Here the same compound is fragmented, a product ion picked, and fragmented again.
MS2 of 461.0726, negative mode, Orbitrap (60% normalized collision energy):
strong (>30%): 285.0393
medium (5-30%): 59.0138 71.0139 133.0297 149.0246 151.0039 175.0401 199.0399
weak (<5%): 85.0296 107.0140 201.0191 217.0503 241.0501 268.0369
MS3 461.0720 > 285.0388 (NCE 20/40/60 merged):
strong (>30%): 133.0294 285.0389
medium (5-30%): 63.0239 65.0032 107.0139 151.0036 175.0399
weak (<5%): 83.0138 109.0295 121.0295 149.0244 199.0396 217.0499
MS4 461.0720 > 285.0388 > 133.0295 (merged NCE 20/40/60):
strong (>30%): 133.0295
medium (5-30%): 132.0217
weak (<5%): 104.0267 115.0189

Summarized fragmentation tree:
C21H17O12- -(C6H8O6)-> C15H9O6- -(C7H4O4)-> C8H5O2-
Determine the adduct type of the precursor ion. [M-H]-. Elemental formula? C21H18O12. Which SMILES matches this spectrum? O=C(O)C1OC(Oc2cc(O)c3c(=O)cc(-c4ccc(O)c(O)c4)oc3c2)C(O)C(O)C1O. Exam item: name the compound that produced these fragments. Luteolin-7-glucuronide. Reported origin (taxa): Cynara cardunculus, Sonchus arvensis, among others.
